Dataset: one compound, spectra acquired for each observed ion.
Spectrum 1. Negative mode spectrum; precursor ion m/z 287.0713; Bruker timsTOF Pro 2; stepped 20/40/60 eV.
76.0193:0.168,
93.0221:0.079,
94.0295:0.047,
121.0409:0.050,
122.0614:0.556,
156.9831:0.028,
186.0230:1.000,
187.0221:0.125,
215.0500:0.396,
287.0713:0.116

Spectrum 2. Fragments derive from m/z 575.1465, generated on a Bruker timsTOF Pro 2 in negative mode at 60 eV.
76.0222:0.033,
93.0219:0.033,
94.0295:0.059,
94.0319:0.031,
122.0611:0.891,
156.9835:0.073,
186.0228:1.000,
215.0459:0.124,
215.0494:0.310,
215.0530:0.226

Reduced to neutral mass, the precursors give 288.0786 from 287.0713 as [M-H]-; 288.0769 from 575.1465 as [2M-H]-.
1. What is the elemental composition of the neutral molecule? C11H16N2O5S
2. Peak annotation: from the [2M-H]- precursor, 215.0494 C8H11N2O3S-; 186.0228 C7H8NO3S-; 122.0611 C7H8NO-; 94.0295 C5H4NO-; 76.0222 C2H6NS-
3. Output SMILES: CCOc1ccc(S(=O)(=O)N(C)C(C)C(=O)O)cn1
4. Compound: 2-(N-methyl-6-ethoxypyridine-3-sulfonamido)propanoic acid
